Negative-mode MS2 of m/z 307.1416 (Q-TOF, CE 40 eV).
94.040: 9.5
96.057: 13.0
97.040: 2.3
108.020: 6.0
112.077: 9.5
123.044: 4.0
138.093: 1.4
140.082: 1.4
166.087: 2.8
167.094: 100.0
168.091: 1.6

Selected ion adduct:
[M-H]-
Empirical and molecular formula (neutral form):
C14H20N4O4
Interpreted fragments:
167.094 C7H11N4O-; 112.077 C6H10NO-; 96.057 C4H6N3-
Annotated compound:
2-{4-[2-(cyclopentylformamido)propanamido]-1H-pyrazol-1-yl}acetic acid
Molecular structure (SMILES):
CC(NC(=O)C1CCCC1)C(=O)Nc1cnn(CC(=O)O)c1
